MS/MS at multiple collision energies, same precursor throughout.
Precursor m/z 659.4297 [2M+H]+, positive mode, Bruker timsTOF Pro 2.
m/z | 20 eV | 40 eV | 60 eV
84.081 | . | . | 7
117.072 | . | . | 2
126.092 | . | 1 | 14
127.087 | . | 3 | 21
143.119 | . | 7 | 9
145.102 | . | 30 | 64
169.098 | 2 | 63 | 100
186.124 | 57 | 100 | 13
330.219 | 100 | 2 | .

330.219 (C19H28N3O2+) dominates at low energy and 169.098 (C8H13N2O2+) at high energy.
{"fragments": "330.219 C19H28N3O2+; 186.124 C8H16N3O2+; 169.098 C8H13N2O2+; 145.102 C11H13+; 127.087 C6H11N2O+; 126.092 C7H12NO+", "formula": "C19H27N3O2", "smiles": "CC(=O)N1CCC(NC(=O)NC2CCCCc3ccccc32)CC1"}
